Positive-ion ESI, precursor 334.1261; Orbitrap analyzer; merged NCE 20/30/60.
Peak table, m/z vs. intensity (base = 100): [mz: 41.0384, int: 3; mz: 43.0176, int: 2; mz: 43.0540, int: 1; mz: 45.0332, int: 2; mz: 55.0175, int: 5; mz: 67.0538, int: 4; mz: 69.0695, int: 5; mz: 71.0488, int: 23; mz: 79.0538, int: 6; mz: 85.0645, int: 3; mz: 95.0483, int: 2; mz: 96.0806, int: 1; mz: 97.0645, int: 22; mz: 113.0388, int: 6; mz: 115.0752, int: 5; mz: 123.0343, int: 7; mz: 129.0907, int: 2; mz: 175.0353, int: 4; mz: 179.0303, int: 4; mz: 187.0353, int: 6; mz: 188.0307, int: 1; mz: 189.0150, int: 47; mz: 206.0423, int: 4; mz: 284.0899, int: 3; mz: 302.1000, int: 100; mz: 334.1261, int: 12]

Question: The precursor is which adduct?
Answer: [M+H]+
Question: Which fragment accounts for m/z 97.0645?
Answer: C6H9O+
Question: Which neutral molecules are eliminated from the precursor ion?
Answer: CH4O (methanol) to 302.1000
Question: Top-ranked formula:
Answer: C15H18F3NO4
Question: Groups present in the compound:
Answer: amide, methoxy, benzene ring, trifluoromethyl
Question: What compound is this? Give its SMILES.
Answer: COCC(NC(=O)c1ccc(OC(F)(F)F)cc1)C1CCCO1
